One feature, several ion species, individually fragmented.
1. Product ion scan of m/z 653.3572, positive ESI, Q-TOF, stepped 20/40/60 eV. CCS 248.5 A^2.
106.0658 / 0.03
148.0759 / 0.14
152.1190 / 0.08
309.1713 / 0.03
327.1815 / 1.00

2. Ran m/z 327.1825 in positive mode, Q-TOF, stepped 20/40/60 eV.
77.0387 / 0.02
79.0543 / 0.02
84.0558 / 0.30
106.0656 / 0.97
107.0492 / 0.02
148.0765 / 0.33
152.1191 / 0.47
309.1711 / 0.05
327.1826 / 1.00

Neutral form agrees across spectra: 326.1750 from 653.3572 as [2M+H]+; 326.1752 from 327.1825 as [M+H]+.
FORMULA	C18H22N4O2
FRAGMENTS	from the [M+H]+ precursor, 309.1711 C18H21N4O+; 152.1191 C8H14N3+; 148.0765 C9H10NO+; 106.0656 C7H8N+; 84.0558 C3H6N3+
SMILES	CC(=O)Nc1ccc(CC(=O)Nc2cc(C3CCCC3)[nH]n2)cc1
NAME	N-(5-cyclopentyl-1H-pyrazol-3-yl)-2-(4-acetamidophenyl)acetamide
